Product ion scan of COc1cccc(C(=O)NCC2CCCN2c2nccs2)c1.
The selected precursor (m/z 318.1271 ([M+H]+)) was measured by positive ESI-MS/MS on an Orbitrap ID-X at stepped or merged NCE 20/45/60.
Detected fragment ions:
MAJOR [>30%]	135.0438 [C8H7O2+]; 167.0637 [C8H11N2S+]; 318.1268 [C16H20N3O2S+]
MODERATE [5-30%]	77.0382 [C6H5+]; 107.0488 [C7H7O+]; 113.0165 [C4H5N2S+]; 125.0594; 139.0322 [C6H7N2S+]
MINOR [<5%]	67.0539 [C5H7+]; 95.0487 [C6H7O+]
